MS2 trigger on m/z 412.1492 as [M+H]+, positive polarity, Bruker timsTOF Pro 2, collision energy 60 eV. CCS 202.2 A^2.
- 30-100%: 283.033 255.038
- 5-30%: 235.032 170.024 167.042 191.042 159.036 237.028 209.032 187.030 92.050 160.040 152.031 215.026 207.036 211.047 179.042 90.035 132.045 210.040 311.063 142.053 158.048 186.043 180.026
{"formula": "C19H20F3N3O4", "rdbe": "10", "smiles": "CCOC(=O)c1cnn(-c2ccc(C(=O)NCC3CCOC3)cc2)c1C(F)(F)F"}
